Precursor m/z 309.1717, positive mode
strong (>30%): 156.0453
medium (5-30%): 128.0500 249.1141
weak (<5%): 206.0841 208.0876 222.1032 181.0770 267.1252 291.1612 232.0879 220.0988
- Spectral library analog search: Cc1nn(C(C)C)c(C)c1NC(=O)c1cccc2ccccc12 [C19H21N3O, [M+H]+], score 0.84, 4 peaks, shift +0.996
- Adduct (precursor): [M+H]+
- what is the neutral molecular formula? C18H20N4O
- Precursor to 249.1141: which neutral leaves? C3H8O
- What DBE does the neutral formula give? 11
- Suggested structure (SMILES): Cc1nn(C(C)C)c(C)c1NC(=O)c1cccc2cccnc12
- Instrument: Bruker timsTOF Pro 2
- CE: 40 eV
- CCS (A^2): 179.1
